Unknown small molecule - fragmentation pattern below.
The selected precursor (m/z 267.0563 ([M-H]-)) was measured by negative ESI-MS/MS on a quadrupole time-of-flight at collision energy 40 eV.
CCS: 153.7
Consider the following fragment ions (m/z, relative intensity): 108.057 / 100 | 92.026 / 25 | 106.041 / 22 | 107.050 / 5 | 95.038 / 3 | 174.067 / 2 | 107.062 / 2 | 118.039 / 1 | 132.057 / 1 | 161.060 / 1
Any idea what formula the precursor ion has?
C10H11N4O3S-
Write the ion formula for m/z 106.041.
C5H4N3-
What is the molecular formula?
C10H12N4O3S
Can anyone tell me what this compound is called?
3,5-dimethyl-N-(4-methylpyrimidin-2-yl)-1,2-oxazole-4-sulfonamide
Structure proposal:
c1cc(C)nc(NS(=O)(=O)c2c(C)noc2C)n1
